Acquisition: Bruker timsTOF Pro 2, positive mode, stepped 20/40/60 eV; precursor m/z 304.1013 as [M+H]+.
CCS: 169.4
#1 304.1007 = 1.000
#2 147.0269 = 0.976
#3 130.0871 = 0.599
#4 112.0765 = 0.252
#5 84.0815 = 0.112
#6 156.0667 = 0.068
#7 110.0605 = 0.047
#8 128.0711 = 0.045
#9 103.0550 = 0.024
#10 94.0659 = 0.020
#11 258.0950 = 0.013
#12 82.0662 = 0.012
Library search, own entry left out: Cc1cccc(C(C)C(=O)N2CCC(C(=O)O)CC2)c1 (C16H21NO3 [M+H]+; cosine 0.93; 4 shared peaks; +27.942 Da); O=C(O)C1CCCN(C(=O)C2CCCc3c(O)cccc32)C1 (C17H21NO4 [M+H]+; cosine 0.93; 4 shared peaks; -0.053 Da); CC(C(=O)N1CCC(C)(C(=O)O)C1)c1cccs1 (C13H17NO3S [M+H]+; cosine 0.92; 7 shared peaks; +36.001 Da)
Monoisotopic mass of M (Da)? 303.0929
What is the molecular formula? C16H17NO3S
Precursor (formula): C16H18NO3S+
Peak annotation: 147.0269 C9H7S+, 130.0871 C6H12NO2+, 112.0765 C6H10NO+
Notable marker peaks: 84.0815 = tetrahydropyridinium (piperidine type)
Structure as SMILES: C1(C(=O)O)CCN(C(=O)Cc2csc3ccccc23)CC1
What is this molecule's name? 1-[2-(1-benzothiophen-3-yl)acetyl]piperidine-4-carboxylic acid
